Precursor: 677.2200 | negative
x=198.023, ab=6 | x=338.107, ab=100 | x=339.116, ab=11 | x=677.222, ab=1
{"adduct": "[2M-H]-", "formula": "C16H21NO5S", "fragments": "338.107 C16H20NO5S-; 198.023 C8H8NO3S-", "smiles": "CC1(NC(=O)c2ccc(S(C)(=O)=O)cc2)CCCCC1C(=O)O", "instrument": "Bruker timsTOF Pro 2", "collision_energy": "stepped 20/40/60 eV", "ccs": "246.6"}
